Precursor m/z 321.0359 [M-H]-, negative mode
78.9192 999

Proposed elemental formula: C13H15BrN4O. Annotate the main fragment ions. 78.9192 Br-. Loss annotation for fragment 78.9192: C13H14N4O. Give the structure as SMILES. Cc1c(C(C)NC(=O)c2cncc(Br)c2)cnn1C. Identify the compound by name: 5-bromo-N-[1-(1,5-dimethyl-1H-pyrazol-4-yl)ethyl]pyridine-3-carboxamide. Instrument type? Bruker timsTOF Pro 2. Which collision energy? 60 eV. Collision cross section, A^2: 171.7.
